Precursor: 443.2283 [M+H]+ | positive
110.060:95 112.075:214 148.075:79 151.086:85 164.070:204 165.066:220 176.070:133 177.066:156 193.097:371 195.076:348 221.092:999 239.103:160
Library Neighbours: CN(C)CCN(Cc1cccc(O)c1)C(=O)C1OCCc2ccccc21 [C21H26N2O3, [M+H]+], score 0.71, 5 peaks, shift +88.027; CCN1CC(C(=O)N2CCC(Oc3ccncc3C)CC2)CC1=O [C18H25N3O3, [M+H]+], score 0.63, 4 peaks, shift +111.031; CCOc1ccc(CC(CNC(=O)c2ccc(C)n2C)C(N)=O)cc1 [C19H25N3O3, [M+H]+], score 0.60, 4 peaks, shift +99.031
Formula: C23H30N4O5
Fragments: 221.092 C11H13N2O3+; 195.076 C9H11N2O3+; 193.097 C10H13N2O2+; 177.066 C9H9N2O2+; 176.070 C10H10NO2+; 165.066 C8H9N2O2+; 164.070 C9H10NO2+; 112.075 C6H10NO+
Name: N-(4-METHOXY-2-METHYLPHENYL)-4-[5-METHYL-4-(MORPHOLINE-4-CARBONYL)-1,3-OXAZOL-2-YL]PIPERIDINE-1-CARBOXAMIDE
Smiles: COc1ccc(NC(=O)N2CCC(c3nc(C(=O)N4CCOCC4)c(C)o3)CC2)c(C)c1
Instrument: Orbitrap ID-X
Collision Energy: NCE 60
